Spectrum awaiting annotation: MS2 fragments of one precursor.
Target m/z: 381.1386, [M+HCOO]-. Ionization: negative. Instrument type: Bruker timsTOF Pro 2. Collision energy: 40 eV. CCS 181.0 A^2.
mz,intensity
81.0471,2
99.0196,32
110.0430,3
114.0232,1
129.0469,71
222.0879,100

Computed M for [M+HCOO]-: 381.1386 - 44.9982 = 336.1404
Formula: C13H19F3N4O3, -1.6 ppm, RDBE 5 (one of 56 candidates at 10 ppm).
Annotated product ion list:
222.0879 C10H12N3O3-, loss of C4H8F3NO2
129.0469 C5H6FN2O-, loss of C9H14F2N2O4
99.0196 C3H3N2O2-, loss of C11H17F3N2O3
Parts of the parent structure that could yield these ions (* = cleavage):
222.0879 *C(=O)CNC(=O)NC(C)c1c(C)noc1C
99.0196 *NC(=O)NCC(*)=O
All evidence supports C13H19F3N4O3 with the connectivity Cc1noc(C)c1C(C)NC(=O)NCC(=O)N(C)CC(F)(F)F.
